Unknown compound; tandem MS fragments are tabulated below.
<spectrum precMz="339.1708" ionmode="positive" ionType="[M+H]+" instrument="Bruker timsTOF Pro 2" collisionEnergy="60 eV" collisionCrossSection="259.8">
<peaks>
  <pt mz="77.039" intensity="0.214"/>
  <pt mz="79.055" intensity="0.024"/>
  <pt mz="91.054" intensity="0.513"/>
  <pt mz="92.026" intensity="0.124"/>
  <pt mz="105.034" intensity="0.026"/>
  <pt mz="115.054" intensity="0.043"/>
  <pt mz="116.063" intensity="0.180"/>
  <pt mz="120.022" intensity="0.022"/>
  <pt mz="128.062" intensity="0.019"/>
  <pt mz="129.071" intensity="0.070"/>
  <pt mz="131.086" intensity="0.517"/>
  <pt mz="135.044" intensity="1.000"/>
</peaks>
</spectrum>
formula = C20H22N2O3
smiles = COc1ccccc1C(=O)NCC(=O)NC1c2ccccc2CC1C
